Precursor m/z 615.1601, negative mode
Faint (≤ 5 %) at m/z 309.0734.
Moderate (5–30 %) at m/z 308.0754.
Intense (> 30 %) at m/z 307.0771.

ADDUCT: [2M-H]-
NEUTRAL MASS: 308.0831
FORMULA: C14H16N2O4S
INSTRUMENT: Bruker timsTOF Pro 2
COLLISION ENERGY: 20 eV
CCS: 240.7
